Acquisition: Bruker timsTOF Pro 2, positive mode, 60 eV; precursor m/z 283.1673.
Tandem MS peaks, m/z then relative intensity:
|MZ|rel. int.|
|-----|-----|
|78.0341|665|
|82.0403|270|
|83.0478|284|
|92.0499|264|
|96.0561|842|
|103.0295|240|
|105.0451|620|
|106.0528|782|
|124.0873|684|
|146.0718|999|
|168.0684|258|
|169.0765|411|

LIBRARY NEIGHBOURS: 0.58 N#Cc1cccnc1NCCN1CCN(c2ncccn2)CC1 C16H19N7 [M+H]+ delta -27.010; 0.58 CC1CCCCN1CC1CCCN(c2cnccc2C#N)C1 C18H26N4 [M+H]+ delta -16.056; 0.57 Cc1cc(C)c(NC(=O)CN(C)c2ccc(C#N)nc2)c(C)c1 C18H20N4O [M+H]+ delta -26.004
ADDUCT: [M+H]+
FORMULA: C15H18N6
FRAGMENTS: 146.0718 C8H8N3+; 124.0873 C6H10N3+; 106.0528 C6H6N2+; 96.0561 C4H6N3+; 78.0341 C5H4N+
GROUPS: nitrile, pyridine, piperidine
SMILES: c1(N2CCCC(c3nncn3CC)C2)cccnc1C#N
